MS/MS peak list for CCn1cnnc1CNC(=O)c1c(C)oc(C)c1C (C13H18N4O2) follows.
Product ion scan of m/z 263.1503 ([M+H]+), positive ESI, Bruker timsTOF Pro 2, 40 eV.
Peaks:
strong (>30%): 137.060
medium (5-30%): 67.055 95.049 109.065
weak (<5%): 81.071
Ion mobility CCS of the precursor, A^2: 164.2
